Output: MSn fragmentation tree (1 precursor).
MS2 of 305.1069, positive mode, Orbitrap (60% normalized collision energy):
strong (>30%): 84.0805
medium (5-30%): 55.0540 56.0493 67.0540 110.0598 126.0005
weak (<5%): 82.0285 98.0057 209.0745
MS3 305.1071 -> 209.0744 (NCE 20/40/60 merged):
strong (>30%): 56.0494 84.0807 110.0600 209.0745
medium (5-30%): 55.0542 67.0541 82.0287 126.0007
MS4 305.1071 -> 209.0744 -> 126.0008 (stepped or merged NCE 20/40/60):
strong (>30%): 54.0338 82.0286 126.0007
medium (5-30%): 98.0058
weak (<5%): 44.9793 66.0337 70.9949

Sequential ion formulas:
C14H17N4O2S+ -(C4H4N2O)-> C10H13N2OS+ -(C5H9N)-> C5H4NOS+
Which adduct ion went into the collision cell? [M+H]+. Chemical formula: C14H16N4O2S. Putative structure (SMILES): O=C(Nc1cccs1)N1CCCC(Oc2cccnn2)C1. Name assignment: 3-(pyridazin-3-yloxy)-N-(thiophen-2-yl)piperidine-1-carboxamide.
